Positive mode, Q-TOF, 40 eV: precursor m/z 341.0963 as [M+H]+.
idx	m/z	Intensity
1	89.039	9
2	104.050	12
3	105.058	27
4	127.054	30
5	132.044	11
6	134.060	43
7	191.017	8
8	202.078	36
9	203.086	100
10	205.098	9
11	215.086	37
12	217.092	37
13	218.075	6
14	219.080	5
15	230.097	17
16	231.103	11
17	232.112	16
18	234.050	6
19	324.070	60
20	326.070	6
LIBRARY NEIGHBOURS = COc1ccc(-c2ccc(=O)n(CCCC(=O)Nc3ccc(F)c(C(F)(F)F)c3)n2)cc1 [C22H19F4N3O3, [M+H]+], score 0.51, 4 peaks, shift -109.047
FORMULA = C18H16N2O3S
GROUPS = amide, sulfonamide, benzene ring
NAME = 3-[(naphthalene-1-sulfonamido)methyl]benzamide
SMILES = NC(=O)c1cccc(CNS(=O)(=O)c2cccc3ccccc23)c1
